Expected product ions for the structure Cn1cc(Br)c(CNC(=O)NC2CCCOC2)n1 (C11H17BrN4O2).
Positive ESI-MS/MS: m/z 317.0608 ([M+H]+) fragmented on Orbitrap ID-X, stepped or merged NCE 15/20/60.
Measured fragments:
ms2 = [(57.0697, 0.023, "C4H9+"), (67.0413, 0.075, "C4H5N+"), (67.0539, 0.038, "C5H7+"), (85.0645, 0.047, "C5H9O+"), (93.0444, 0.047, "C5H5N2+"), (94.0522, 0.045, "C5H6N2+"), (102.0913, 0.236, "C5H12NO+"), (172.9709, 1.000, "C5H6BrN2+"), (189.9976, 0.807, "C5H9BrN3+"), (190.9813, 0.034), (317.0615, 0.053, "C11H18BrN4O2+")]
